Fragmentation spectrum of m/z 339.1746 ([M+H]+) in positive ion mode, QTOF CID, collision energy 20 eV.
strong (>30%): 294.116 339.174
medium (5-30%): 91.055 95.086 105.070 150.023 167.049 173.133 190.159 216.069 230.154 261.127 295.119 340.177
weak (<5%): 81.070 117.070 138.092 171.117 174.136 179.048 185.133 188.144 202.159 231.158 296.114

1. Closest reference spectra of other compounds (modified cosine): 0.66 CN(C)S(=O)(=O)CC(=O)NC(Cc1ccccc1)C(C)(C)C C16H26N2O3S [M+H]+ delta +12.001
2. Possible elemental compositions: C10H26N8OS2 (+0.7 ppm), C14H27FN2O4S (-0.7 ppm), C17H26N2O3S (+2.7 ppm), C11H27N6O2PS (+5.7 ppm), C9H23ClN10O2 (-6.1 ppm); 43 CHNOPSFCl formulas within 10 ppm
3. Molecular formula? C17H26N2O3S
4. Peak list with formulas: 294.116 C15H20NO3S+, 230.154 C15H20NO+, 91.055 C7H7+
5. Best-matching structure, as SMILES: CN(C)S(=O)(=O)CC(=O)NCC1CCC(c2ccccc2)CC1
